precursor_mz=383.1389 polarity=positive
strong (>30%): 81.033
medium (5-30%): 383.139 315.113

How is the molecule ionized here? [M+H-H2O]+
Possible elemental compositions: C24H20N2O4 (-0.3 ppm), C16H24N4O6S (+1.3 ppm), C17H17FN8O3 (+3.6 ppm), C27H19F3 (-4.2 ppm); 81 CHNOPSFCl formulas within 5 ppm
Deduce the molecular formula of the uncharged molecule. C24H20N2O4
Precursor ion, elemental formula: C24H19N2O3+
Top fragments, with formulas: 315.113 C20H15N2O2+; 81.033 C5H5O+
What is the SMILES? O=C(COc1ccc2ccccc2c1)Nc1ccccc1C(=O)NCc1ccco1
Which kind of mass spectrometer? Orbitrap ID-X
Which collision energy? NCE 20
